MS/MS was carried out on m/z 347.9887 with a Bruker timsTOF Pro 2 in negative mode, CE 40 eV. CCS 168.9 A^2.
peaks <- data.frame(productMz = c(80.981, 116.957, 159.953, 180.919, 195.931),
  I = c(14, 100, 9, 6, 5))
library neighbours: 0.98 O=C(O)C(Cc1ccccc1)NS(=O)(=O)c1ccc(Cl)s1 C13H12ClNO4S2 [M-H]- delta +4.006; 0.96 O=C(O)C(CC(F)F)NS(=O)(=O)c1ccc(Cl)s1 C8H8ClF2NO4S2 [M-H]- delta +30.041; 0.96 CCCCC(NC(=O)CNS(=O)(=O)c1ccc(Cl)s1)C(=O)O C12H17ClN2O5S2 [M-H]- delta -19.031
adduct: [M-H]-
formula: C11H12ClN3O4S2
smiles: Cc1c(C(NS(=O)(=O)c2ccc(Cl)s2)C(=O)O)cnn1C
